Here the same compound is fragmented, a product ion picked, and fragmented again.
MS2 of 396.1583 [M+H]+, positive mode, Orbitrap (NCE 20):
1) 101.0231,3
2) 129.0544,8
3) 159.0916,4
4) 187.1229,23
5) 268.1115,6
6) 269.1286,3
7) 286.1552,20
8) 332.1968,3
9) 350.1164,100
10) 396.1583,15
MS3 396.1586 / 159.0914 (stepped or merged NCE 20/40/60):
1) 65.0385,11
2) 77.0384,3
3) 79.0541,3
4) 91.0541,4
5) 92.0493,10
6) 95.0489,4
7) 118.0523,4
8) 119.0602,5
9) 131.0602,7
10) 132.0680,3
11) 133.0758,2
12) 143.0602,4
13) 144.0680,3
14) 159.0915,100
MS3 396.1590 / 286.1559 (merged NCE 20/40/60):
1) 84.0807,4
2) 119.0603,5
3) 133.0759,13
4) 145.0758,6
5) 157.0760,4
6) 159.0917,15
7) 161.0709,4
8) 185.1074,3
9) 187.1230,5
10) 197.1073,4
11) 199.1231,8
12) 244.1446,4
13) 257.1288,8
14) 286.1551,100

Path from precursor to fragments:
C18H26N3O5S+, minus C8H15NO5S gives C10H11N2+
C18H26N3O5S+, minus C2H6O3S gives C16H20N3O2+
formula	C18H25N3O5S
smiles	CCOC(=O)CCC(=O)N1CCC(N2c3ccccc3N(C)S2(=O)=O)CC1
